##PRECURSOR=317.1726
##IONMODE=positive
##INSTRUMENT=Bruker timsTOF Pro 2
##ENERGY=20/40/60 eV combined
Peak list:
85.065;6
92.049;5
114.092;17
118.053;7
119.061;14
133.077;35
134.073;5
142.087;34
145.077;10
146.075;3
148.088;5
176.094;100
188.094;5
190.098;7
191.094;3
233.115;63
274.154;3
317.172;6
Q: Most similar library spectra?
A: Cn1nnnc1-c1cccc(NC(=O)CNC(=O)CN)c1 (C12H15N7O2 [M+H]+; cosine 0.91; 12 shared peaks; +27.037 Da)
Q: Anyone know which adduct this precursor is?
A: [M+H]+
Q: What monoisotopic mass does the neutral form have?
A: 316.1648
Q: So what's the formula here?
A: C15H20N6O2
Q: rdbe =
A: 9
Q: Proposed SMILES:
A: Cn1nnnc1-c1cccc(NC(=O)CNC(=O)C(C)(C)C)c1
